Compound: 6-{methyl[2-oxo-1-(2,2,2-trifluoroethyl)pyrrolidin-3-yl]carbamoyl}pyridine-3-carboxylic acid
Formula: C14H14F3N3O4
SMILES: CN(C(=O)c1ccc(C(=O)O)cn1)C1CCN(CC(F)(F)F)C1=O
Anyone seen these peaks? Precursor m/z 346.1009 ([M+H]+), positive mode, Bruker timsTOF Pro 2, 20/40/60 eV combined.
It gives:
- up to 5%: 92.0310, 95.0131, 179.0815, 195.0743
- 5 to 30%: 78.0343, 94.0290, 112.0373, 140.0345, 150.0189, 207.0768
- over 30%: 122.0241, 346.1015
